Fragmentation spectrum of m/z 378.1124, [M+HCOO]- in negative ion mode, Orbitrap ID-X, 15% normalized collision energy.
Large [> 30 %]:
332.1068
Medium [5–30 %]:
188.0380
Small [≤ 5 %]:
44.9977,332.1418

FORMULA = C16H19N3O3S
SMILES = c1ccc(-n2nccc2C(=O)NCC2CCCS(=O)(=O)C2)cc1
